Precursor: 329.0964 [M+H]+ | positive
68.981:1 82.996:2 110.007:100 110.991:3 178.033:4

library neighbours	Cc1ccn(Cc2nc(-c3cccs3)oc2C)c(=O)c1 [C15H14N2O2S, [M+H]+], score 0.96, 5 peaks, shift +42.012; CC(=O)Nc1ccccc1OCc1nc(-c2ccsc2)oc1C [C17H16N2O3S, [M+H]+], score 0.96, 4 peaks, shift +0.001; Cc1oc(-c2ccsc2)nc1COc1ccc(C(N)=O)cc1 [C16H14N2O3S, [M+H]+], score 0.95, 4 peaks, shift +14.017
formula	C17H16N2O3S
smiles	CC(=O)Nc1ccccc1OCc1nc(-c2cccs2)oc1C
instrument	Bruker timsTOF Pro 2
collision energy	60 eV
ccs	171.2
